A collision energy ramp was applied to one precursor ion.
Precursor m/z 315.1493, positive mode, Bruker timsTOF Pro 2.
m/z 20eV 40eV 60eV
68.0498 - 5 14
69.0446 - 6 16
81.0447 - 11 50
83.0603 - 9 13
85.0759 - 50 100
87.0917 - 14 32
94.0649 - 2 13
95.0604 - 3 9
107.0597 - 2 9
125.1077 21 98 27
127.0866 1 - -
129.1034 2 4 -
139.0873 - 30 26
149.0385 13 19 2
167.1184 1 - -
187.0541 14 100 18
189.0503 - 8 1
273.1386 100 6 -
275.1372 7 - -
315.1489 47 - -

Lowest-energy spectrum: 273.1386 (C11H21N4O2S+) on top. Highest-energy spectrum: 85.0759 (C4H9N2+) on top.
Question: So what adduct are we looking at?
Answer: [M+H]+
Question: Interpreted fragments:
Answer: 273.1386 C11H21N4O2S+, 187.0541 C7H11N2O2S+, 125.1077 C7H13N2+, 94.0649 C6H8N+, 87.0917 C4H11N2+, 85.0759 C4H9N2+, 83.0603 C4H7N2+, 81.0447 C4H5N2+
Question: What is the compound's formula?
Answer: C13H22N4O3S
Question: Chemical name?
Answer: 1-{4-[(5-tert-butyl-1H-pyrazol-4-yl)sulfonyl]piperazin-1-yl}ethan-1-one
Question: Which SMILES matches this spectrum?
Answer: CC(=O)N1CCN(S(=O)(=O)c2cn[nH]c2C(C)(C)C)CC1
